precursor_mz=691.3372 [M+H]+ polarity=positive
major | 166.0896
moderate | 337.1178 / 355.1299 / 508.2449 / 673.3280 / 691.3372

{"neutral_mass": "690.3299", "formula": "C34H50N4O9S", "neutral_losses": "H2O (water) to 673.3280", "class": "Macrolide lactams", "name": "Dalfopristin", "smiles": "CCN(CC)CCS(=O)(=O)C1CCN2C(=O)c3coc(n3)CC(=O)CC(O)C=C(C)C=CCNC(=O)C=CC(C)C(C(C)C)OC(=O)C12", "instrument": "Orbitrap ID-X", "collision_energy": "NCE 20"}
